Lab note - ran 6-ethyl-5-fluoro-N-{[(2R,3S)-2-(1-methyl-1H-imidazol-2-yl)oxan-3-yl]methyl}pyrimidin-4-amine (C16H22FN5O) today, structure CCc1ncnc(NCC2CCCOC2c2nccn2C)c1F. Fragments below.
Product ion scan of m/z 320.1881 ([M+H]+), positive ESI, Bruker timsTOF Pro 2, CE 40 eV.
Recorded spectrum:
peak_mz|INTENSITY
95.0612|0.04
121.0770|0.05
122.0846|0.07
133.0769|0.03
149.1082|0.16
154.0784|0.32
167.1187|1.00
179.1188|0.13
